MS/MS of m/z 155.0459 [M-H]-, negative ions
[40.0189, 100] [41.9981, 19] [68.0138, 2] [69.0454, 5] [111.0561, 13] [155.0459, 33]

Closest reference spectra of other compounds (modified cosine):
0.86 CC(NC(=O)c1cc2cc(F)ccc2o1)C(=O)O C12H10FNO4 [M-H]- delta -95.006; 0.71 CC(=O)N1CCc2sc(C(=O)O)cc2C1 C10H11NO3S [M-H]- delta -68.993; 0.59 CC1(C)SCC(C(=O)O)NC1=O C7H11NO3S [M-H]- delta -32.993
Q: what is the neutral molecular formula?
C6H8N2O3
Fragment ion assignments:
111.0561 C5H7N2O-; 69.0454 C3H5N2-; 41.9981 CNO-
Proposed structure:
c1(=O)cc(C(=O)O)[nH]n1CC
Which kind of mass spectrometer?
Orbitrap ID-X
Which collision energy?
NCE 15%
